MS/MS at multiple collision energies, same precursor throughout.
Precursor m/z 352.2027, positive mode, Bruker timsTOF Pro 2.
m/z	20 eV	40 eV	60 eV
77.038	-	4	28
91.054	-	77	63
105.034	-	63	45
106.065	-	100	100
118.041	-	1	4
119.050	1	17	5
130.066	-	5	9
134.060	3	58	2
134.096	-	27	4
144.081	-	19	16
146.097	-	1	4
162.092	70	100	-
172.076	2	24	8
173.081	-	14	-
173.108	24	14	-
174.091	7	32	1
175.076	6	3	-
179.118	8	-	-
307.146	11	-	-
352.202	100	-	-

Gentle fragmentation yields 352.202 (C21H26N3O2+) as the main ion, while stronger fragmentation makes 106.065 (C7H8N+) the main ion.
- What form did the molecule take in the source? [M+H]+
- Annotated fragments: 307.146 C19H19N2O2+, 174.091 C11H12NO+, 173.108 C11H13N2+, 172.076 C11H10NO+, 162.092 C10H12NO+, 144.081 C10H10N+, 134.096 C9H12N+, 134.060 C8H8NO+
- So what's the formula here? C21H25N3O2
- Deduced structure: CN(C)Cc1ccc(C(=O)NC2CCC(=O)NC2c2ccccc2)cc1
